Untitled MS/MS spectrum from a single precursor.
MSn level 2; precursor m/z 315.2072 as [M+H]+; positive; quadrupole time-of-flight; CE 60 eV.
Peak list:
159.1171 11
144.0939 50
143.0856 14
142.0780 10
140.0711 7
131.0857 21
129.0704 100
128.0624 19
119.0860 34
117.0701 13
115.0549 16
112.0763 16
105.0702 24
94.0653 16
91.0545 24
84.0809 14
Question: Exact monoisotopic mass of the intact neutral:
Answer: 314.1994
Question: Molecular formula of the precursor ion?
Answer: C19H27N2O2+
Question: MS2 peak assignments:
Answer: 144.0939 C11H12+; 129.0704 C10H9+; 119.0860 C9H11+
Question: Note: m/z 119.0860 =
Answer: C9H11+
Question: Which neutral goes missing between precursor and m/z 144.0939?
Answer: C8H15N2O2
Question: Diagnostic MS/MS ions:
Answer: 91.0545 = benzyl/tropylium; 84.0809 = tetrahydropyridinium (piperidine type)
Question: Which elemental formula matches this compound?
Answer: C19H26N2O2
Question: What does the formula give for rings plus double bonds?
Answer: 8
Question: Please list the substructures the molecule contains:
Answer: amide, lactam, benzene ring, pyrrolidine
Question: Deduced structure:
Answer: Cc1ccc(C2CCCN2C(=O)C2CCN(C)C(=O)C2)cc1C
